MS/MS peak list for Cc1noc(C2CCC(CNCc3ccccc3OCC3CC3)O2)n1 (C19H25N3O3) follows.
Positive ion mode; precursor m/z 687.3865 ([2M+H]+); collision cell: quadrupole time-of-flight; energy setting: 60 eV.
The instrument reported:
mz = [161.095, 133.066, 119.049, 107.050, 105.069, 196.111, 91.054, 238.153, 238.158]
rel_int = [100, 54, 49, 15, 12, 12, 10, 10, 3]
assignment = ["C11H13O+", "C9H9O+", "C8H7O+", "C7H7O+", "C8H9+", "C14H14N+", "C7H7+", "", ""]
Collision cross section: 248.5
